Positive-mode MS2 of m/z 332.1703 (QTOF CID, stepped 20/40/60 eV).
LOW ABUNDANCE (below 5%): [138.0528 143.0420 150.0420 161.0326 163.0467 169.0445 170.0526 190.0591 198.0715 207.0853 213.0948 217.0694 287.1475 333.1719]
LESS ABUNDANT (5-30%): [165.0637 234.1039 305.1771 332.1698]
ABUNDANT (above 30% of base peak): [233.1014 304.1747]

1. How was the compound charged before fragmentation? [M+H]+
2. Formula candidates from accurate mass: C9H26FN7OS2 (+1.8 ppm), C16H29NO2S2 (-2.9 ppm), C14H20F3N5O (+3.1 ppm), C11H27ClFN5OS (+6.5 ppm); 36 CHNOPSFCl formulas within 10 ppm
3. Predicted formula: C14H20F3N5O
4. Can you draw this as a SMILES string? CCCC1C(=O)NCCN1c1nc(N(C)C)cc(C(F)(F)F)n1
